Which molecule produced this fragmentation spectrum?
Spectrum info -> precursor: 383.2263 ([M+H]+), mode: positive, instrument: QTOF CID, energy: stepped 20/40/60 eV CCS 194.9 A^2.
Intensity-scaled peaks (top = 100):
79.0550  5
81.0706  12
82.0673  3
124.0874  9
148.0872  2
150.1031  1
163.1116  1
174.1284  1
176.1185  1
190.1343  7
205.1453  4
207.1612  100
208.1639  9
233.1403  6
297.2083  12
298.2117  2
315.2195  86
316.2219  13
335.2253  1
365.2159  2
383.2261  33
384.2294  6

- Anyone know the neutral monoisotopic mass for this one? 382.2180
- Dominant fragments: 190.1343 C11H16N3+; 124.0874 C6H10N3+; 81.0706 C6H9+
- What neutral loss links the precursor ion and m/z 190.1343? C8H13F2NO2
- Assigned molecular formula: C19H28F2N4O2
- SMILES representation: O=C(C1CCC(OC(F)F)CC1)N1CCC(c2nnc3n2CCCC3)CC1
